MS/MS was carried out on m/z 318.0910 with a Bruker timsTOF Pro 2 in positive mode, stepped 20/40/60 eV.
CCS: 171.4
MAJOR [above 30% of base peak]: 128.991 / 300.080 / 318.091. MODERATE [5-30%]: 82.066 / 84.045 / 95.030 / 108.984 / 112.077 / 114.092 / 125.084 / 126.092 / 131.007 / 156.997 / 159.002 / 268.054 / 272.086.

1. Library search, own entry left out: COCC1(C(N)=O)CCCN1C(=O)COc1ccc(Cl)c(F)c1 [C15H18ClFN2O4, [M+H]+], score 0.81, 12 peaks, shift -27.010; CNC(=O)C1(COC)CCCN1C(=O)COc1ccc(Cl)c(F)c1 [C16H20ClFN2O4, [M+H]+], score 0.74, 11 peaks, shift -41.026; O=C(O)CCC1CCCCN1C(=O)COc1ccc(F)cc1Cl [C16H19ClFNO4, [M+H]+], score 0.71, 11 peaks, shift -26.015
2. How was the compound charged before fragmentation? [M+H]+
3. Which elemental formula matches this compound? C14H17ClFNO4
4. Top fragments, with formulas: 300.080 C14H16ClFNO3+, 272.086 C13H16ClFNO2+, 159.002 C7H5ClFO+, 128.991 C6H3ClF+, 126.092 C7H12NO+, 125.084 C7H11NO+, 114.092 C6H12NO+, 82.066 C5H8N+
5. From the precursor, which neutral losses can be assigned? H2O (water) to 300.080
6. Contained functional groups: amide, alcohol, methoxy, benzene ring, pyrrolidine, aryl fluoride, aryl chloride
7. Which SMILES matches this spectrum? COC1CC(CO)N(C(=O)COc2ccc(F)c(Cl)c2)C1
8. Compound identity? 2-(3-chloro-4-fluorophenoxy)-1-[(2S,4S)-2-(hydroxymethyl)-4-methoxypyrrolidin-1-yl]ethan-1-one
